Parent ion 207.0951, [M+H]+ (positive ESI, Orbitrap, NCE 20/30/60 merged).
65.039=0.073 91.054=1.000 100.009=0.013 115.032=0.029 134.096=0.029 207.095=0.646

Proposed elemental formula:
C11H14N2S
Connectivity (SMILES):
CSC1=NCCN1Cc1ccccc1
